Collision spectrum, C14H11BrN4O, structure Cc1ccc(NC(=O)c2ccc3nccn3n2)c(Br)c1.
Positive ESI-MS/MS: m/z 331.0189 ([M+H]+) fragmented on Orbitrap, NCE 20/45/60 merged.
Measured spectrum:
331.019 <100> (C14H12BrN4O+)
183.976 <62> (C7H7BrN+)
120.055 <56> (C6H6N3+)
105.057 <15> (C7H7N+)
211.971 <9> (C8H7BrNO+)
119.048 <6> (C6H5N3+)
104.049 <5> (C7H6N+)
156.965 <3> (C6H6Br+)
93.044 <3>
